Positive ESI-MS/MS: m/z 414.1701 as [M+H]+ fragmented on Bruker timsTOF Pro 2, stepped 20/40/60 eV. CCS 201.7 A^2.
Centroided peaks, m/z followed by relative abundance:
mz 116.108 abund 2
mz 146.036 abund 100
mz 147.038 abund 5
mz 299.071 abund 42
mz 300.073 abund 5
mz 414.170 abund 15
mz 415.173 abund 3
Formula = C21H24ClN5O2
Smiles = N(CC(c1ccc(Cl)cc1)N1CCOC(C)(C)C1)C(=O)c1cnn2ncccc12
